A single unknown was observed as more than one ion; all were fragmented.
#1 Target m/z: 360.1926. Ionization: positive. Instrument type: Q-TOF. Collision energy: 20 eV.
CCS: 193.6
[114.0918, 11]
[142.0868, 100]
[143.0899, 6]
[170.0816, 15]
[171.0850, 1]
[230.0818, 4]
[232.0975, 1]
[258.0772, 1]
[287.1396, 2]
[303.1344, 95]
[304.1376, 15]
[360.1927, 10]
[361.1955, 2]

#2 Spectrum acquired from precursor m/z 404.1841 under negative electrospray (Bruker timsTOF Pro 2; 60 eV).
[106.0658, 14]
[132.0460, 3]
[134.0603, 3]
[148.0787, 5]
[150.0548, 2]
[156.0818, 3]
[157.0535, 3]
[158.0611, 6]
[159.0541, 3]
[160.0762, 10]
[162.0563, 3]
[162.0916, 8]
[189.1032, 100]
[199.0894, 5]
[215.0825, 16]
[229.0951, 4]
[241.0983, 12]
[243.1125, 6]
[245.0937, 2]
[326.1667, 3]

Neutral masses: 359.1853 from 360.1926 as [M+H]+; 359.1859 from 404.1841 as [M+HCOO]-.
Formula: C19H25N3O4
Note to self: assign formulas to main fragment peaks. from the [M+H]+ precursor, 303.1344 C16H19N2O4+; 230.0818 C13H12NO3+; 170.0816 C8H12NO3+; 142.0868 C7H12NO2+; 114.0918 C6H12NO+
Enter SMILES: Cc1ccc(C(=O)NC2CC2)cc1NC(=O)C1CCC(C(=O)N(C)C)O1
